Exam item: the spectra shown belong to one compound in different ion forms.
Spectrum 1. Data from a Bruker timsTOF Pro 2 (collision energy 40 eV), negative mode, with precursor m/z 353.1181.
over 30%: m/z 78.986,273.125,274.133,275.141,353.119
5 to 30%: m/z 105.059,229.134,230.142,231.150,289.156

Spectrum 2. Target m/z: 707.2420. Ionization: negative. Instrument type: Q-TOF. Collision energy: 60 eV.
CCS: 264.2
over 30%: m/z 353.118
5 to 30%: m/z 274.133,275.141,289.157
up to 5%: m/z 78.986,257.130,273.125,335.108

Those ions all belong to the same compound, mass 354.1254 from 353.1181 as [M-H]-; 354.1246 from 707.2420 as [2M-H]-.
Formula: C16H22N2O5S
Fragments: from the [2M-H]- precursor, 353.118 C16H21N2O5S-, 275.141 C15H19N2O3-, 273.125 C15H17N2O3-
Smiles: Cc1ccc(C(=O)NC2CCC(C(=O)O)CC2)cc1NS(C)(=O)=O
